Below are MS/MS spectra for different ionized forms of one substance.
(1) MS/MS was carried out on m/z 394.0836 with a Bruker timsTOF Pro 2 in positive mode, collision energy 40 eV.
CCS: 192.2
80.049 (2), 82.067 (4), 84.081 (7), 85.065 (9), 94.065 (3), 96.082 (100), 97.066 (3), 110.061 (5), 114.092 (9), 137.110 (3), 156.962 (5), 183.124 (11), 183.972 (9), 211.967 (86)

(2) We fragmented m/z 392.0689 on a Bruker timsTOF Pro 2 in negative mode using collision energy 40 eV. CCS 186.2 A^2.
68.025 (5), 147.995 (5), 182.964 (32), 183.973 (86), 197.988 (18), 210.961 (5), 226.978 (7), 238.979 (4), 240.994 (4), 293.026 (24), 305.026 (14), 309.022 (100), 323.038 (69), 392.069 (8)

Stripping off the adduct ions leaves 393.0763 from 394.0836 as [M+H]+; 393.0762 from 392.0689 as [M-H]-.
Question: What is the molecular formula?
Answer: C17H17Cl2N5O2
Question: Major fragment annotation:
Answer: from the [M-H]- precursor, 323.038 C15H13Cl2N2O2-, 309.022 C14H11Cl2N2O2-, 293.026 C14H11Cl2N2O-, 183.973 C8H4Cl2N-, 182.964 C8H3Cl2N-
Question: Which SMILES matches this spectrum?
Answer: O=C(c1cc2c(Cl)c(Cl)ccc2[nH]1)N1CCCC(O)(Cn2ccnn2)C1
